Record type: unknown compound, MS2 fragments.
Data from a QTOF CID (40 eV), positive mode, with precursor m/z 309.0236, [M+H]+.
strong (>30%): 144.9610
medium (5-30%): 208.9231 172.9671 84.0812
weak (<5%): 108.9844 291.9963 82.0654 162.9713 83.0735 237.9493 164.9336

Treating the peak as [M+H]+ leaves a neutral of 309.0236 - 1.0073 = 308.0163 Da.
Taking C11H14Cl2N2O2S from the 85 candidates at 10 ppm (+3.3 ppm error, RDBE 5).
Peak-by-peak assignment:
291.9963 C11H12Cl2NO2S+, loss of ammonia (H3N)
208.9231 C6H3Cl2O2S+, loss of C5H12N2
144.9610 C6H3Cl2+, loss of C5H12N2O2S
108.9844 C6H2Cl+, loss of C5H13ClN2O2S
84.0812 C5H10N+, loss of C6H5Cl2NO2S
Substructures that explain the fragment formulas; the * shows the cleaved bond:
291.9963 *CC1CCCN1S(=O)(=O)c1cc(Cl)cc(Cl)c1
208.9231 *S(=O)(=O)c1cc(Cl)cc(Cl)c1
144.9610 *c1cc(Cl)cc(Cl)c1
Our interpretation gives 1-[1-(3,5-dichlorobenzenesulfonyl)pyrrolidin-2-yl]methanamine (C11H14Cl2N2O2S): c1c(Cl)cc(Cl)cc1S(=O)(=O)N1CCCC1CN
